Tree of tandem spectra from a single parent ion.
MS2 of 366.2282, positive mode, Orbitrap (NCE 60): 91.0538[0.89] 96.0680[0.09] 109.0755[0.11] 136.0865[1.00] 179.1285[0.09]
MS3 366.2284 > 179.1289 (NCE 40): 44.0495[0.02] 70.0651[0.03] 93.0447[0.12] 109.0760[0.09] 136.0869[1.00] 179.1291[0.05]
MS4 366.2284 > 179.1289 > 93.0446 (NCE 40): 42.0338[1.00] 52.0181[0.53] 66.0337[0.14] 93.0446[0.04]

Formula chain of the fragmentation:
C21H28N5O+ -(C12H13NO)-> C9H15N4+ -(C4H10N2)-> C5H5N2+
- In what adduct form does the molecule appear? [M+H]+
- Formula: C21H27N5O
- What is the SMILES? C=CCCC(NC(=O)N1CCN(c2nccnc2C)CC1)c1ccccc1
